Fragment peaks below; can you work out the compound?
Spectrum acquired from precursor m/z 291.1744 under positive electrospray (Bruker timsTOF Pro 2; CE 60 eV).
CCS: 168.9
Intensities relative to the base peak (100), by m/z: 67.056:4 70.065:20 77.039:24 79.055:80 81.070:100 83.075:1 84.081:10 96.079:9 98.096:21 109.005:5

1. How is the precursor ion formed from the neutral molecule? [M+H]+
2. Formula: C13H26N2O3S
3. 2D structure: COC1CCC(NS(=O)(=O)N2CCCCCC2)CC1
